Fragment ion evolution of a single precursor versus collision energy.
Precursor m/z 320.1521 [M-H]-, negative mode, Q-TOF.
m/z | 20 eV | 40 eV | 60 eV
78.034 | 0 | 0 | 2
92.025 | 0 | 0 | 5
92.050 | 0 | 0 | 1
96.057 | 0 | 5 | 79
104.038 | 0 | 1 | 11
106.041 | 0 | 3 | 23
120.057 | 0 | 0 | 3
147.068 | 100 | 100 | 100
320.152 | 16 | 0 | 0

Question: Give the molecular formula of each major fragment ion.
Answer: 147.068 C7H7N4-
Question: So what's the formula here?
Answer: C18H19N5O
Question: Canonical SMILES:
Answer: Cc1cc2nccc(NC(=O)NCc3ccc4c(c3)CCC4)n2n1
